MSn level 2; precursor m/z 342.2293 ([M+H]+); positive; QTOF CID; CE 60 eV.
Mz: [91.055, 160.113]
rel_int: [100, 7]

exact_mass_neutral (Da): 341.2216. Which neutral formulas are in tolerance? C19H27N5O (+1.4 ppm), C18H32ClN3O (-4.0 ppm), C16H33F2NO2S (+5.9 ppm), C12H32N5O4P (+8.3 ppm), C19H32FNOS (+9.3 ppm); 19 CHNOPSFCl formulas within 10 ppm. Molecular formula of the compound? C19H27N5O. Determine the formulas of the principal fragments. 160.113 C11H14N+, 91.055 C7H7+. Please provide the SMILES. CC(C)c1nncn1CCNC(=O)C1CCCN1Cc1ccccc1.
